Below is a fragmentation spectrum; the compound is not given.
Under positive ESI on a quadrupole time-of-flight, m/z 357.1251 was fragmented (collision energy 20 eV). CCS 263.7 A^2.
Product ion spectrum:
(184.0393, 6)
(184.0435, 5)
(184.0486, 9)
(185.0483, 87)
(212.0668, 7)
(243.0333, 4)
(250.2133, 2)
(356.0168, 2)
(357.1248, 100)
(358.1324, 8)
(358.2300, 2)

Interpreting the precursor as [M+Na]+ gives M = 357.1251 - 22.9892, i.e. 334.1359 Da.
Mass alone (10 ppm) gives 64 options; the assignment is C17H22N2O3S, error +2.3 ppm, RDBE 8.
Major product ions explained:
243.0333 C11H10NNaO2S+, loss of C6H12NO
185.0483 C6H12NNaO2S+, loss of C11H10NO
Suggested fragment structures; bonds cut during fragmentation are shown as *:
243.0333 *S(=O)Cc1coc(-c2ccc(C)cc2)n1
185.0483 *S(=O)CC(=O)NCC(C)C
Assigned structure Cc1ccc(-c2nc(CS(=O)CC(=O)NCC(C)C)co2)cc1; molecular formula C17H22N2O3S.
